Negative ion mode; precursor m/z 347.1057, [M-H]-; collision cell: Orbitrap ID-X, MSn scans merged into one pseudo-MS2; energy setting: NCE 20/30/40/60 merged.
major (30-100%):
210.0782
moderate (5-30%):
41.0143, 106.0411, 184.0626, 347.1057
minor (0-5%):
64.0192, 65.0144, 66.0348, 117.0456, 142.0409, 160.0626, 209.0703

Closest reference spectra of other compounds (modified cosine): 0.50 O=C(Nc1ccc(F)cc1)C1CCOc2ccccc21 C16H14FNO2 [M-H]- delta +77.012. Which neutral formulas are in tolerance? C18H13FN6O (-1.5 ppm), C13H13F5N6 (+2.3 ppm), C15H19F3N2O2S (+3.0 ppm), C20H17ClN4 (-3.4 ppm), C14H21ClF4O3 (+4.1 ppm); 46 CHNOPSFCl formulas within 5 ppm. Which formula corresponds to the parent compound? C18H13FN6O. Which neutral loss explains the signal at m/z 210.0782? C7H4FNO. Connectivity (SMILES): Cc1c(C(=O)Nc2ccc(F)cc2)cnc2nc(-c3cccnc3)nn12.
